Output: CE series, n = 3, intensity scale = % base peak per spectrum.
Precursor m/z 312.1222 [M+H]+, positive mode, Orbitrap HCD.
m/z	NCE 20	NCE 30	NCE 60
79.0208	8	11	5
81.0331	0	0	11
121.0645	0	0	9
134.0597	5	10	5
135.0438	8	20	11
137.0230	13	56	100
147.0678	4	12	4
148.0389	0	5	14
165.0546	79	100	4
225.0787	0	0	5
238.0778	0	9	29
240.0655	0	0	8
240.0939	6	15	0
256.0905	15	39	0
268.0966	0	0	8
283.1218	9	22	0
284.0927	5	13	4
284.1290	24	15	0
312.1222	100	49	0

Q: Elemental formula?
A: C18H17NO4
Q: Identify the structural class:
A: Phenol ethers
Q: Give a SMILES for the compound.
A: c1(-c2cnoc2-c2ccc(OCC)cc2O)ccc(OC)cc1
Q: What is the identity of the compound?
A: 5-ethoxy-2-[4-(4-methoxyphenyl)-1,2-oxazol-5-yl]phenol
